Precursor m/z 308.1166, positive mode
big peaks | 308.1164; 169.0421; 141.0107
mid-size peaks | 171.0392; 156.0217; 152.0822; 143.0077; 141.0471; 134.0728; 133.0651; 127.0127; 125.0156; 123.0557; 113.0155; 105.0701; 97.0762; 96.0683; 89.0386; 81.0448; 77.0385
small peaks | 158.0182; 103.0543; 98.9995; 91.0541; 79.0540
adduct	[M+H]+
neutral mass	307.1088
formula	C15H18ClN3O2
smiles	CCOc1cc(Cl)ccc1CNC(=O)c1cc(C)nn1C
instrument	Bruker timsTOF Pro 2
collision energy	stepped 20/40/60 eV
ccs	179.0
